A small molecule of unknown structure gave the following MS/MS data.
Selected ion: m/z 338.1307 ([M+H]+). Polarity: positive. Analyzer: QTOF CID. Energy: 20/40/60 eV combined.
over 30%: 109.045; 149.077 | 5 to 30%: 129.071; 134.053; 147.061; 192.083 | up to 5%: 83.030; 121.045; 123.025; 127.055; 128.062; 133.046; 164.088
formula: C19H16FN3O2
smiles: N#Cc1ccc(NC(=O)C(=O)N2CCC(c3cccc(F)c3)C2)cc1
